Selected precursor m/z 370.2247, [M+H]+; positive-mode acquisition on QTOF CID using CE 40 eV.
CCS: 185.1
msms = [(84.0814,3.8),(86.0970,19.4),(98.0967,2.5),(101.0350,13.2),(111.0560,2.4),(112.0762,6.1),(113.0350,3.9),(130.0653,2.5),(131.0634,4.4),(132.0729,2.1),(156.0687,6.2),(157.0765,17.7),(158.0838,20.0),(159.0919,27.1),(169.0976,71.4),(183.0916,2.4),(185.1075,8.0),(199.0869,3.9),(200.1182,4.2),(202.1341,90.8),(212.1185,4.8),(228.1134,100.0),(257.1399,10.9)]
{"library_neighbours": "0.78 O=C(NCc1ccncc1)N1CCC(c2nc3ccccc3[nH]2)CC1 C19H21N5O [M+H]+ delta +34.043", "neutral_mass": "369.2165", "candidate_formulas": "C20H27N5O2 (+2.6 ppm), C17H31N5O2S (-6.6 ppm), C17H37ClNO3P (-6.9 ppm), C13H32FN7S2 (+8.0 ppm), C13H32N5O5P (+9.0 ppm); 34 CHNOPSFCl formulas within 10 ppm", "formula": "C20H27N5O2", "precursor_ion": "C20H28N5O2+", "smiles": "O=C(CNC(=O)N1CCN(c2cccc3[nH]ccc23)CC1)N1CCCCC1"}
